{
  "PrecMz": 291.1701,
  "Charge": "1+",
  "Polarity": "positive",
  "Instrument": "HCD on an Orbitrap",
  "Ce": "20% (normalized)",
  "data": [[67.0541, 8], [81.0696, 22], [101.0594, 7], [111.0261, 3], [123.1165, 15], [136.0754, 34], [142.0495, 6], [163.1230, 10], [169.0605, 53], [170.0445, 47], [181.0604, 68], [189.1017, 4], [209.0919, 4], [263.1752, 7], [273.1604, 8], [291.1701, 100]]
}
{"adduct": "[M+H]+", "candidate_formulas": "C16H22N2O3 (-0.8 ppm), C10H23N6O2P (+2.8 ppm), C11H22F4N2O2 (+3.7 ppm), C13H23FN2O4 (-4.7 ppm); 8 CHNOPSFCl formulas within 5 ppm", "formula": "C16H22N2O3", "fragments": "181.0604 C8H9N2O3+; 169.0605 C7H9N2O3+; 136.0754 C8H10NO+; 123.1165 C9H15+; 81.0696 C6H9+", "smiles": "COc1c[nH]c(C(=O)NC2CC2C2CCCCC2)cc1=O"}
